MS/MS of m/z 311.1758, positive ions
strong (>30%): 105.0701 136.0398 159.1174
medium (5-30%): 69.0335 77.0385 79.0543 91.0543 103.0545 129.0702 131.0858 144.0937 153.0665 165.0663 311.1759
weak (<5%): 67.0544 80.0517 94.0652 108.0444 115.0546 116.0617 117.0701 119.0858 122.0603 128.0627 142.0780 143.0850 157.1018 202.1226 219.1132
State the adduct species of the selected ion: [M+H]+
Candidate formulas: C19H22N2O2 (+1.3 ppm), C14H25F3N2S (-1.7 ppm), C11H26N4O4S (+3.4 ppm), C14H23ClN6 (+4.0 ppm), C14H22F4N2O (+5.5 ppm); 26 CHNOPSFCl formulas within 10 ppm
Candidate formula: C19H22N2O2
Which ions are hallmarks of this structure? 91.0543 = benzyl/tropylium, 77.0385 = phenyl
Proposed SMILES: c1cc(C2CCCCN2C(=O)c2cc(C3CC3)on2)ccc1C
Instrument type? Bruker timsTOF Pro 2
Collision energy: 20/40/60 eV combined
CCS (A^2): 176.7
